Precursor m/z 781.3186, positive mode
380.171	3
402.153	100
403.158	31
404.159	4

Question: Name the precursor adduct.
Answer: [2M+Na]+
Question: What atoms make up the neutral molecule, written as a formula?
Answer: C20H21N5O3
Question: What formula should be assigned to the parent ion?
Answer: C40H42N10NaO6+
Question: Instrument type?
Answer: Bruker timsTOF Pro 2
Question: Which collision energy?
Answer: 40 eV
Question: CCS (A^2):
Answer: 265.4
